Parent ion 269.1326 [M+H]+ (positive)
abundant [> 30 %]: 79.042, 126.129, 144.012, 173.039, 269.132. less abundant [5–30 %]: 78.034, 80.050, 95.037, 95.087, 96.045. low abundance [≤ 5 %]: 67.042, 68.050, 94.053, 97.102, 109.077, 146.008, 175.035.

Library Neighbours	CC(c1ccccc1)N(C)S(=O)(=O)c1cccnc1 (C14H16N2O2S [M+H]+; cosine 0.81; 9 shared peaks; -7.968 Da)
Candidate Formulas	C11H14F2N6 (+1.9 ppm), C13H20N2O2S (+2.9 ppm), C11H25O3PS (-3.3 ppm), C12H25ClO2S (-3.9 ppm); 19 CHNOPSFCl formulas within 10 ppm
Formula	C13H20N2O2S
Precursor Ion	C13H21N2O2S+
Smiles	S(=O)(=O)(c1cccnc1)N(C)C1CCC(C)CC1
Instrument	Bruker timsTOF Pro 2
Collision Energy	stepped 20/40/60 eV
Ccs	167.2
